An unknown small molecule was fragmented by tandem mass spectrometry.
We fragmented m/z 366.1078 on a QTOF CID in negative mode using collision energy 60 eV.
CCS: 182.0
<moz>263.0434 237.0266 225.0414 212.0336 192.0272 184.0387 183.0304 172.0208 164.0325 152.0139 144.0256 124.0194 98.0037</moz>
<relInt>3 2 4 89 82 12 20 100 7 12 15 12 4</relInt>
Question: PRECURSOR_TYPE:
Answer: [M-H]-
Question: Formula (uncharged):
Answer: C17H16F3N3O3
Question: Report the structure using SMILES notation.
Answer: CN1CCN(C(=O)c2cc3cccc(C(F)(F)F)c3[nH]c2=O)CCC1=O
